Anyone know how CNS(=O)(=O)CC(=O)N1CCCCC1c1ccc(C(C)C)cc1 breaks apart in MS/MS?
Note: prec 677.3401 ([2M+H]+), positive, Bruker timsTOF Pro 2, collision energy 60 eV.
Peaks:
[96.0803:9.3] C6H10N+
[131.0870:14.1] C10H11+
[133.1019:37.1] C10H13+
[145.1011:46.4] C11H13+
[184.1283:5.8]
[185.1341:5.5] C14H17+
[187.1484:100.0] C14H19+
[188.0370:5.0] C7H10NO3S+
[202.1217:4.6] C13H16NO+
[204.1733:10.1] C14H22N+
[228.1780:14.1]
[244.1701:11.6] C16H22NO+
[308.1330:31.9] C16H22NO3S+
Ion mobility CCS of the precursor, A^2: 257.5
